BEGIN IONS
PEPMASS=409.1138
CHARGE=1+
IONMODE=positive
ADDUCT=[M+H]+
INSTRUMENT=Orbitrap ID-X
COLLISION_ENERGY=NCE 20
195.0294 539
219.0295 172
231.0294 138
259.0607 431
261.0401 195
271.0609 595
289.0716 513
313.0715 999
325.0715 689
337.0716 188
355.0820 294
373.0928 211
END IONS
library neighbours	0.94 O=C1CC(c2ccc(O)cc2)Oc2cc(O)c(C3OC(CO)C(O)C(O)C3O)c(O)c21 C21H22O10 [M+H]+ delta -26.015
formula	C19H20O10
fragments	373.0928 C19H17O8+; 355.0820 C19H15O7+; 325.0715 C18H13O6+; 313.0715 C17H13O6+; 289.0716 C15H13O6+; 271.0609 C15H11O5+; 259.0607 C14H11O5+; 195.0294 C9H7O5+
neutral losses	H4O2 (two waters) to 373.0928
np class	Polyketides; Phloroglucinols
groups	ketone, phenol, alcohol, benzene ring
name	Iriflophenone 3-C-glucoside
smiles	O=C(c1ccc(O)cc1)c1c(O)cc(O)c(C2OC(CO)C(O)C(O)C2O)c1O
